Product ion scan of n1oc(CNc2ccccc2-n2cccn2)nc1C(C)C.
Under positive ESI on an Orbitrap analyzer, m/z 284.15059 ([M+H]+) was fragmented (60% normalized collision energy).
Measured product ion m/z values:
Mass       int (%)    Annotation
54.03388   2
92.04940   10         C6H6N+
104.04937  3          C7H6N+
118.06504  8
119.06024  9
128.04937  5          C9H6N+
129.04463  5
130.06497  2
131.06027  16
132.06806  100
143.06027  16         C9H7N2+
144.06808  2          C9H8N2+
145.07585  68         C9H9N2+
155.06013  41         C10H7N2+
156.06803  4          C10H8N2+
157.06328  3          C9H7N3+
170.07120  5          C10H8N3+
171.07903  7          C10H9N3+
172.08680  35         C10H10N3+
